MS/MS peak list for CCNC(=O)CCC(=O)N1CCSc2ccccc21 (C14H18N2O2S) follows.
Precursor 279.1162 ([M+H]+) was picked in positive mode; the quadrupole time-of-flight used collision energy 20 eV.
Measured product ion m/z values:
# INTENSE, >30%
128.072 [C6H10NO2+] / 234.059 [C12H12NO2S+]
# MODERATE, 5-30%
100.040 [C4H6NO2+]
# FAINT, <5%
100.077 [C5H10NO+]
